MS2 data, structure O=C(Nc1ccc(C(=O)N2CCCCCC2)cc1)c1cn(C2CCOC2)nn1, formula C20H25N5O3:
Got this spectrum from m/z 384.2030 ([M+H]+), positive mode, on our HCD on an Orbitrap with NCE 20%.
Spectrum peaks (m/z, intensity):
120.0442 3 C7H6NO+
126.0911 10 C7H12NO+
229.1335 3 C14H17N2O+
257.0919 4
285.0982 7 C14H13N4O3+
384.2025 100 C20H26N5O3+
